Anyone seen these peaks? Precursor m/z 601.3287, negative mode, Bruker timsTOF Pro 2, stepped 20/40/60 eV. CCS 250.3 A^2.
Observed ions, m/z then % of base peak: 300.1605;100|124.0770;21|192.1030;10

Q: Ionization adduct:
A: [2M-H]-
Q: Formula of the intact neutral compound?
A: C18H23NO3
Q: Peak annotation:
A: 300.1605 C18H22NO3-, 192.1030 C11H14NO2-, 124.0770 C7H10NO-
Q: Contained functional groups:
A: carboxylic acid; amide; benzene ring
Q: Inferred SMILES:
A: C1(CC(=O)NCC(Cc2cccc(C)c2)C(=O)O)C=CCC1
